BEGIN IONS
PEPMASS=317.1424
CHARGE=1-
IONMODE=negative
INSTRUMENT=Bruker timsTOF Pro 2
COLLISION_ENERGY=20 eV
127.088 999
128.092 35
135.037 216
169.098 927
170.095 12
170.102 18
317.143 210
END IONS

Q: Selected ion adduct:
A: [M-H]-
Q: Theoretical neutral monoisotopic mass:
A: 318.1492
Q: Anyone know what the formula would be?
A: C16H19FN4O2
Q: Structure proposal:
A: CC(=O)N1CCN(C(=O)CCNc2ccc(C#N)cc2F)CC1
